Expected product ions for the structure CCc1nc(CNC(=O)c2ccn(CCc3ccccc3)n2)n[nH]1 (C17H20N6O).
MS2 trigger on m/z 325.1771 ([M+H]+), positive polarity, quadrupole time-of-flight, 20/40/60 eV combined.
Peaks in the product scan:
[105.071, 999] [C8H9+]  [325.178, 570] [C17H21N6O+]  [199.087, 441] [C12H11N2O+]  [307.167, 268] [C17H19N6+]  [110.072, 172] [C5H8N3+]  [103.055, 122] [C8H7+]  [79.055, 96] [C6H7+]  [77.039, 90] [C6H5+]  [131.050, 80]  [198.103, 70] [C12H12N3+]  [95.025, 33] [C4H3N2O+]  [216.114, 21] [C12H14N3O+]
